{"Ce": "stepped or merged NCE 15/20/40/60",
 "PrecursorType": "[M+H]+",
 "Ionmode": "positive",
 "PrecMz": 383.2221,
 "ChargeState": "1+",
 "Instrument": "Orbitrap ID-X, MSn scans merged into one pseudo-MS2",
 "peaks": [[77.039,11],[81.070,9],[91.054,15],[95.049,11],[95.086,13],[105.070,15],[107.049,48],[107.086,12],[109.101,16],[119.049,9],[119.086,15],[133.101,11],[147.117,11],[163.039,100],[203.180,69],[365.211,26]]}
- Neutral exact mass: 382.2144
- Formulas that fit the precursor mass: C15H32FN4O4P (+0.8 ppm), C24H30O4 (+1.1 ppm), C12H31ClN10S (+1.5 ppm); 25 CHNOPSFCl formulas within 5 ppm
- Proposed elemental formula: C24H30O4
- Key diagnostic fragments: 77.039 = phenyl
- What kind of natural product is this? Shikimates and Phenylpropanoids > Coumarins > Simple coumarins
- Notes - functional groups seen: alcohol; benzene ring
- Common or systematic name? Gummosin
- Which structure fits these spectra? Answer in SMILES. C=C1CCC2C(C)(C)C(O)CCC2(C)C1COc1ccc2ccc(=O)oc2c1
- Identify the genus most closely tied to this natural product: Ferula
